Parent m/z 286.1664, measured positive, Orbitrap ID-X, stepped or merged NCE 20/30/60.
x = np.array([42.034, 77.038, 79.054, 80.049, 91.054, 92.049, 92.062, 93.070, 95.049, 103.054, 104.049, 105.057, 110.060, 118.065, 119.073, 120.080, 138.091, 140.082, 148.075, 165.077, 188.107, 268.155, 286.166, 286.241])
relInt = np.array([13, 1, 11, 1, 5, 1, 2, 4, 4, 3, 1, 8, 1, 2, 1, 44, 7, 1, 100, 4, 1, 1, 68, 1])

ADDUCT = [M+H]+
FORMULA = C15H19N5O
SMILES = Cc1nnc(NC(=O)c2cccc(N(C)C)c2)n1C1CC1
